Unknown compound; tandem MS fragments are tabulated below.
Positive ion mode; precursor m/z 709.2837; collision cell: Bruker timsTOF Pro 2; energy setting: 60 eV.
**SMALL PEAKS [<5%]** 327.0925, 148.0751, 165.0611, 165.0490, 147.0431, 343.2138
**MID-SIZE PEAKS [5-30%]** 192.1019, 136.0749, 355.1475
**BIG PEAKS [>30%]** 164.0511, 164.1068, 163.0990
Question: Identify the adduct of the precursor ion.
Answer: [2M+H]+
Question: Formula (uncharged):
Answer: C20H19FN2O3
Question: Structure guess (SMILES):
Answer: COc1ccc2c(c1)CCCN2C(=O)C1CC(=O)Nc2cc(F)ccc21
